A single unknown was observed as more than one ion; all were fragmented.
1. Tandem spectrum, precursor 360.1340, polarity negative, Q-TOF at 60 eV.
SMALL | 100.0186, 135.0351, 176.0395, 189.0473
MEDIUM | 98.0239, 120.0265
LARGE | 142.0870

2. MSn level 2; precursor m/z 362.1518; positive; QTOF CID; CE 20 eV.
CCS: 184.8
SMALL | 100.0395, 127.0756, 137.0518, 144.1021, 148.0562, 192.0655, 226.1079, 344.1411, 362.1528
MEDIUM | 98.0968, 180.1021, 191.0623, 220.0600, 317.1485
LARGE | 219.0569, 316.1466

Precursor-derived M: 361.1413 from 360.1340 as [M-H]-; 361.1445 from 362.1518 as [M+H]+.
From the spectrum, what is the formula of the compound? C18H20FN3O4
Propose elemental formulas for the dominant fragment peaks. from the [M+H]+ precursor, 316.1466 C17H19FN3O2+; 219.0569 C11H8FN2O2+; 191.0623 C10H8FN2O+; 180.1021 C10H14NO2+; 98.0968 C6H12N+
Can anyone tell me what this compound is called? 1-{3-[3-(4-fluorophenyl)-1,2,4-oxadiazol-5-yl]propanamido}cyclohexane-1-carboxylic acid
Propose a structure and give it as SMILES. O=C(CCc1nc(-c2ccc(F)cc2)no1)NC1(C(=O)O)CCCCC1
